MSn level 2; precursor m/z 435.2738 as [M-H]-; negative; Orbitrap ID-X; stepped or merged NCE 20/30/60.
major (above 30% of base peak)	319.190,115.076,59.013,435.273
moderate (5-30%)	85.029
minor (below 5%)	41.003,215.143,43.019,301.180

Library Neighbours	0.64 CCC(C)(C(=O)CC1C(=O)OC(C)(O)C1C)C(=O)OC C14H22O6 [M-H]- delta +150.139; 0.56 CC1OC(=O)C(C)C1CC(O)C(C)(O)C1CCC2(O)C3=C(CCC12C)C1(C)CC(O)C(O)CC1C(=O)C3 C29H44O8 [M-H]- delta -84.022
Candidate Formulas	C23H42F2O3S (-2.7 ppm), C25H40O6 (-3.2 ppm), C18H40N6O4S (-4.8 ppm); 23 CHNOPSFCl formulas within 5 ppm
Formula	C25H40O6
Precursor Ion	C25H39O6-
Diagnostic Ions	59.013 = acetate or sugar cross-ring ion
Class	Medium-chain hydroxy acids and derivatives
Smiles	CCC(C)(C)C(=O)OC1CC(C)C=C2C=CC(C)C(CCC(O)CC(O)CC(=O)O)C21
Name	Simvastatin acid
